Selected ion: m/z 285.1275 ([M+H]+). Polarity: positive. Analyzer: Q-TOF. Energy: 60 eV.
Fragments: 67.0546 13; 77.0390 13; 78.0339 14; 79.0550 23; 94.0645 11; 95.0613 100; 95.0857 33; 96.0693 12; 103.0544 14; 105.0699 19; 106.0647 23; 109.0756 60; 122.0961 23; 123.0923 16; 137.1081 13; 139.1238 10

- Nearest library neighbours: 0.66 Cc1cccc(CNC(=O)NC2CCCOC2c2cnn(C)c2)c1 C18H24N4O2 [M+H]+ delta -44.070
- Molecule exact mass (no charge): 284.1195
- Candidate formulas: C13H20N2O3S (+2.7 ppm), C11H25O4PS (-3.1 ppm), C8H21ClN6OS (+5.7 ppm); 29 CHNOPSFCl formulas within 10 ppm
- What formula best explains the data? C13H20N2O3S
- Write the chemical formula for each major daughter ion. 123.0923 C7H11N2+; 109.0756 C6H9N2+; 95.0857 C7H11+; 95.0613 C5H7N2+; 79.0550 C6H7+
- Assigned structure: CC1CCCC(c2noc(CS(=O)(=O)C3CC3)n2)C1
